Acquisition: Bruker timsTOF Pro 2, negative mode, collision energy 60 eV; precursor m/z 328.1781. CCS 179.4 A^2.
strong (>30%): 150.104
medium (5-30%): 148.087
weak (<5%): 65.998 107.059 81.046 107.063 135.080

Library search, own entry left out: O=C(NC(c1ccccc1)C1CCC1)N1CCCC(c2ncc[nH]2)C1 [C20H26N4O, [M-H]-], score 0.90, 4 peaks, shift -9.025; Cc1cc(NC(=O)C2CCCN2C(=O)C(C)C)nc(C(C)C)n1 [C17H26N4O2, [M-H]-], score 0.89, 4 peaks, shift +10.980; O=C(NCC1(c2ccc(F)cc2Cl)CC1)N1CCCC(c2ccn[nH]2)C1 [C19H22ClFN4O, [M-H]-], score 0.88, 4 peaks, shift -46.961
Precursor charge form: [M-H]-
Molecular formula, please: C17H23N5O2
What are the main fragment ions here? 150.104 C8H12N3-, 148.087 C8H10N3-
Which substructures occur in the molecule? amide; piperidine; imidazole; pyrazole
Which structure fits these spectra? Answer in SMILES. O=C(c1c[nH]nc1C1CCOCC1)N1CCCC(c2ncc[nH]2)C1
